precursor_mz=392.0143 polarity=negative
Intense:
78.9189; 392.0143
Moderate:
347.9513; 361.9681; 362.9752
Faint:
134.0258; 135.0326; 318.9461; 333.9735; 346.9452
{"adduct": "[M-H]-", "formula": "C17H16BrNO5", "fragments": "362.9752 C15H10BrNO5-; 361.9681 C15H9BrNO5-; 347.9513 C14H7BrNO5-; 346.9452 C14H6BrNO5-; 78.9189 Br-", "groups": "amide, methoxy, benzene ring, aryl bromide", "smiles": "CCOc1c(Br)cc(C(=O)Nc2ccc3c(c2)OCO3)cc1OC", "instrument": "Bruker timsTOF Pro 2", "collision_energy": "20/40/60 eV combined", "ccs": "188.4"}
